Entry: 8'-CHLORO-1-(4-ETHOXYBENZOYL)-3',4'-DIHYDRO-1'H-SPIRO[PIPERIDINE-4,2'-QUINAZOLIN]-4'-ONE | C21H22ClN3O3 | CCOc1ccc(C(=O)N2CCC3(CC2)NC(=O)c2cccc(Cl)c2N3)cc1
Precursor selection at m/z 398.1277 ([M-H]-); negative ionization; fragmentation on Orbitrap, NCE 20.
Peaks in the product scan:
mass = 398.1251,233.0469,221.0470,205.0162,169.0168,164.0704
abundance = 0.13,1.00,0.31,0.02,0.02,0.34
